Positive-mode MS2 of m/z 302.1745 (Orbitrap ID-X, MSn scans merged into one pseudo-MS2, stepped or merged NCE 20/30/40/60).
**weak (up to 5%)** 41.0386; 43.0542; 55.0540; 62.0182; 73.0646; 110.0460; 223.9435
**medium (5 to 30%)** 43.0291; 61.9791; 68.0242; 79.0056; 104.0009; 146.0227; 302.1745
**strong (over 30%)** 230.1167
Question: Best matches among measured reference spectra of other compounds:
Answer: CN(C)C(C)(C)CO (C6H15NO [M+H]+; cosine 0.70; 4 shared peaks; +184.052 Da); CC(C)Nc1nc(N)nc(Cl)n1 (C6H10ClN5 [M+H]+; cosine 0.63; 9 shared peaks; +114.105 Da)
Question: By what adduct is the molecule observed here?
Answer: [M+H]+
Question: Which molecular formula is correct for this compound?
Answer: C13H24ClN5O
Question: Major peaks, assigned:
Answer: 230.1167 C9H17ClN5+; 146.0227 C3H5ClN5+; 43.0542 C3H7+
Question: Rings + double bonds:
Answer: 4
Question: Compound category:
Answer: Aminotriazines
Question: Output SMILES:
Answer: CCCCCCNc1nc(Cl)nc(NC(C)(C)CO)n1
